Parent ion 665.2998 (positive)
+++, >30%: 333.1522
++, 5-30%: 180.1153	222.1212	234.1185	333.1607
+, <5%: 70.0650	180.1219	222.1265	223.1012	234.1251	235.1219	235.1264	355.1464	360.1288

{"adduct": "[2M+H]+", "neutral_mass": "332.1460", "formula": "C14H19F3N4O2", "fragments": "70.0650 C4H8N+", "diagnostic_ions": "70.0650 = pyrrolinium (proline/pyrrolidine immonium)", "groups": "amide, secondary amine, pyrrolidine, trifluoromethyl", "smiles": "O=C(CCNCC(F)(F)F)N1CCCC1c1noc(C2CC2)n1", "instrument": "Bruker timsTOF Pro 2", "collision_energy": "40 eV", "ccs": "242.2"}
